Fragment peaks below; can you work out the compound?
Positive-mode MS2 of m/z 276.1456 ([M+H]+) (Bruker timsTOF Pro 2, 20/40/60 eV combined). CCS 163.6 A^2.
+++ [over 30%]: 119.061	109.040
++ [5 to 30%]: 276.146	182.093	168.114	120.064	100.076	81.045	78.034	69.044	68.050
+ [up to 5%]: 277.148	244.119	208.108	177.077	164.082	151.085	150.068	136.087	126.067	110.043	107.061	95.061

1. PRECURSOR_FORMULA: C13H18N5O2+
2. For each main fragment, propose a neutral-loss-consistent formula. 182.093 C8H12N3O2+; 168.114 C8H14N3O+; 119.061 C7H7N2+; 109.040 C5H5N2O+; 69.044 C3H5N2+
3. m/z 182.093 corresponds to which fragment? C8H12N3O2+
4. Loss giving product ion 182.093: C5H6N2
5. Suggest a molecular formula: C13H17N5O2
6. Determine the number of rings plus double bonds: 8
7. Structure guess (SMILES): COC1CC(c2ncc[nH]2)N(C(=O)c2c[nH]c(C)n2)C1
